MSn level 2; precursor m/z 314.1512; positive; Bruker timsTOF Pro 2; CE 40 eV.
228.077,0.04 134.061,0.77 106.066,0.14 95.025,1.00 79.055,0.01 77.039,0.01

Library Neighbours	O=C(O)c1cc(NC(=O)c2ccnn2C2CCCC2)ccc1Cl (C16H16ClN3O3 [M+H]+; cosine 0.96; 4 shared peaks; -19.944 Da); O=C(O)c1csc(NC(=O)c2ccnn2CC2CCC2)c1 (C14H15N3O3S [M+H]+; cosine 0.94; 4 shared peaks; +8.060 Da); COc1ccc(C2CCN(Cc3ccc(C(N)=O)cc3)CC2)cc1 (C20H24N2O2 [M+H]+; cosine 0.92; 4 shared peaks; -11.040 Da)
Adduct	[M+H]+
Candidate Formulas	C10H19N9OS (+1.9 ppm), C17H19N3O3 (+4.1 ppm), C11H20N7O2P (+7.4 ppm); 34 CHNOPSFCl formulas within 10 ppm
Formula	C17H19N3O3
Name	4-(1-cyclopentyl-1H-pyrazole-5-amido)-2-methylbenzoic acid
Smiles	Cc1cc(NC(=O)c2ccnn2C2CCCC2)ccc1C(=O)O
